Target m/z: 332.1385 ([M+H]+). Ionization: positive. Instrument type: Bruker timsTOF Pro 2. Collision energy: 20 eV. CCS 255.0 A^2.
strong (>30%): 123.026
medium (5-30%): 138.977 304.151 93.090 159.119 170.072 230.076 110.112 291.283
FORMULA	C17H18FN3O3
PRECURSOR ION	C17H19FN3O3+
FRAGMENTS	123.026 C7H4FO+
SMILES	CC1OCCN(C(=O)c2ccc(F)cc2)C1c1nc(C2CC2)no1
